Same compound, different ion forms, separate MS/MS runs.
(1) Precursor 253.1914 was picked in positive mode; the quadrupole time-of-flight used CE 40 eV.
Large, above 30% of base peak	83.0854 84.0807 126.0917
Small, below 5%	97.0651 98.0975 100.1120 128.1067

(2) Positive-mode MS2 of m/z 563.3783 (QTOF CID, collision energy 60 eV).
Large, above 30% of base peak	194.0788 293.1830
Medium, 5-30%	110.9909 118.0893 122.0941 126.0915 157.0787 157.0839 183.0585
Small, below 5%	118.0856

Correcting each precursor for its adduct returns 270.1947 from 253.1914 as [M+H-H2O]+, 270.1945 from 563.3783 as [2M+Na]+.
Q: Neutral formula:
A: C14H26N2O3
Q: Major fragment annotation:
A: from the [2M+Na]+ precursor, 293.1830 C14H26N2NaO3+; 194.0788 C8H13NNaO3+; 126.0915 C7H12NO+; 122.0941 C6H13NNa+; 118.0856 C5H12NO2+
Q: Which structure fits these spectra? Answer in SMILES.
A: CCC(CC)(CNC(=O)N1CCCC1(C)C)C(=O)O
